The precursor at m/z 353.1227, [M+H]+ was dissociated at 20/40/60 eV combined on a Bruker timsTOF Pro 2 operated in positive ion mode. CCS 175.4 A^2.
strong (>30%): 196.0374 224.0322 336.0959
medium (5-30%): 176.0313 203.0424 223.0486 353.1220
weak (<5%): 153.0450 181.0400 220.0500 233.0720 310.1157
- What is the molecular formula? C16H15F3N4O2
- Structure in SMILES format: c1(C(=O)NC2CCN(C(N)=O)C2)cnc2ccccc2c1C(F)(F)F
